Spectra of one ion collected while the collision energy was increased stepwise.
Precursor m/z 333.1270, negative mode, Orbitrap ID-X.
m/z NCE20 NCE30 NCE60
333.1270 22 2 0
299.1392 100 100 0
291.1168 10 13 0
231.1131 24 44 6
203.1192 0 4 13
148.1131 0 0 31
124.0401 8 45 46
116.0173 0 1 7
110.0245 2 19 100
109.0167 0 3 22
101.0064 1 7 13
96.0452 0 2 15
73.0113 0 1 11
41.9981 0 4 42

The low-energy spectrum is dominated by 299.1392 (C17H19N2O3-), the high-energy spectrum by 110.0245 (C5H4NO2-).
ADDUCT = [M-H]-
FORMULA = C17H22N2O3S
SMILES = CCCCc1ccc(NC(=O)CN2C(=O)CSC(C)C2=O)cc1
